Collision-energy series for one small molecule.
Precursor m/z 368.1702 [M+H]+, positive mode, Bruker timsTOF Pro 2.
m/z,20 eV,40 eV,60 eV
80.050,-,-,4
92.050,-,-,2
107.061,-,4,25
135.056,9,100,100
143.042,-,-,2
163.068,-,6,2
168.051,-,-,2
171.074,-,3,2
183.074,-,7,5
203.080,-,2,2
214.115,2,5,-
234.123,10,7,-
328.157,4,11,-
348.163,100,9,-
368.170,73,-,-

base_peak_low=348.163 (C17H20F2N5O+); base_peak_high=135.056 (C7H7N2O+)
Fragments: 348.163 C17H20F2N5O+, 328.157 C17H19FN5O+, 135.056 C7H7N2O+
Formula: C17H20F3N5O
Smiles: Cc1ccncc1NC(=O)N(C)CC1CCc2nc(C(F)(F)F)cn2C1
